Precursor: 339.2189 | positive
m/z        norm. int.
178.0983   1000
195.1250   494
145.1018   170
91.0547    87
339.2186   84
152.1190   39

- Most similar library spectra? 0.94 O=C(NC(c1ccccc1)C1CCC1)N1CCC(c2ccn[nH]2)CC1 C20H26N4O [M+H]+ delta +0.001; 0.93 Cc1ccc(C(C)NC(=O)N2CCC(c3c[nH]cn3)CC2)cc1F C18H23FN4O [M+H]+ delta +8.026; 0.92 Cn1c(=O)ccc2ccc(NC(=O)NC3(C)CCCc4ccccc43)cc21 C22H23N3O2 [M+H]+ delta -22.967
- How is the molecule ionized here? [M+H]+
- Formulas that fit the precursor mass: C20H26N4O (+2.8 ppm), C16H34O5S (-3.2 ppm), C15H26F4N4 (+6.7 ppm), C17H30N4OS (-7.1 ppm), C18H36Cl2O (-8.0 ppm); 24 CHNOPSFCl formulas within 10 ppm
- Molecular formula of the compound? C20H26N4O
- Fingerprint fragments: 91.0547 = benzyl/tropylium
- How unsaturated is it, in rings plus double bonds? 10
- Any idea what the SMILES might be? O=C(NC(c1ccccc1)C1CCC1)N1CCC(c2c[nH]cn2)CC1
- Which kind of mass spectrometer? Bruker timsTOF Pro 2
- Energy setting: 20 eV
- CCS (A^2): 180.6
